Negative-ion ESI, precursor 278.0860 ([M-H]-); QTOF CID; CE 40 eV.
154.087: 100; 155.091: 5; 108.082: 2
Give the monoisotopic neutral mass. 279.0929
Candidate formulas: C14H17NO3S (+1.3 ppm), C11H15F2NO5 (+5.2 ppm), C10H16F2N3O2P (-5.5 ppm); 24 CHNOPSFCl formulas within 10 ppm
Formula: C14H17NO3S
Formula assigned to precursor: C14H16NO3S-
Note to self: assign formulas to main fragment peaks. 154.087 C8H12NO2-
What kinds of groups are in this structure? carboxylic acid, amide, thiophene
Write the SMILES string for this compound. O=C(Cc1ccsc1)NC1C2CCC(C2)C1C(=O)O
